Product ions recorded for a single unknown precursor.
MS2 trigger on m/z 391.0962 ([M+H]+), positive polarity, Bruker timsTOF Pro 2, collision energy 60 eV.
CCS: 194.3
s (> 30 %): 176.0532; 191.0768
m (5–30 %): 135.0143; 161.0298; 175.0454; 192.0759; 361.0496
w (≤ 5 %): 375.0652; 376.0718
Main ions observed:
375.0652 C15H17F2N2O3S2+, 361.0496 C14H15F2N2O3S2+, 191.0768 C11H13NS+, 176.0532 C10H10NS+, 175.0454 C10H9NS+, 135.0143 C7H5NS+
Identify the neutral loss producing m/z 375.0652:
CH4
Give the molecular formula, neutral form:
C16H20F2N2O3S2
Present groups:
sulfonamide, benzene ring, morpholine, thiazole
Candidate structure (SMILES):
CC(C)(C)c1nc2ccc(S(=O)(=O)N3CCOC(C(F)F)C3)cc2s1
